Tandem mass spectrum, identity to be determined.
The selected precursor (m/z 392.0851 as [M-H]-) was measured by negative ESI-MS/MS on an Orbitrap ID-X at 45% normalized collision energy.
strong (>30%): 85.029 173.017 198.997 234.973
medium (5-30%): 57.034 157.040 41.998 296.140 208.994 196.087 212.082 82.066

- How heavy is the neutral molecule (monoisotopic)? 393.0914
- formula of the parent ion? C18H19ClN3O3S-
- Neutral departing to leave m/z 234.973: C8H15NO2
- Molecular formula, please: C18H20ClN3O3S
- Ring/double-bond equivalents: 10
- Substructure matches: urea, pyridine, morpholine, thiophene, aryl chloride
- Translate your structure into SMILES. s1c(Cl)ccc1-c1ncccc1NC(=O)N1CC(C)OC2(CCOC2)C1
